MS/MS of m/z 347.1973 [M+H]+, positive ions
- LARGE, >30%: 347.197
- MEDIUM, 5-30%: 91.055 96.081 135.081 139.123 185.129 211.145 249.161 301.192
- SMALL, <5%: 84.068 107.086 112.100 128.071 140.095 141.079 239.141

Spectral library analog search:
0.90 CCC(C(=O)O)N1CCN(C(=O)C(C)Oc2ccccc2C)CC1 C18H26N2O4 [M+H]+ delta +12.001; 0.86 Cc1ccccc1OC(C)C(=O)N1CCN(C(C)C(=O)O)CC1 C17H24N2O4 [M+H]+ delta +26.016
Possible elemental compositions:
C19H26N2O4 (+2.2 ppm), C19H26F4O (-5.6 ppm), C19H29ClF2O (+7.3 ppm); 39 CHNOPSFCl formulas within 10 ppm
Neutral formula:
C19H26N2O4
Q: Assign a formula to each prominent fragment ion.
301.192 C18H25N2O2+; 211.145 C11H19N2O2+; 139.123 C8H15N2+; 135.081 C9H11O+; 91.055 C7H7+
Inferred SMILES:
Cc1ccccc1OC(C)C(=O)N1CCN(C(C(=O)O)C2CC2)CC1
MS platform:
Bruker timsTOF Pro 2
Energy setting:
stepped 20/40/60 eV
CCS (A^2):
179.6
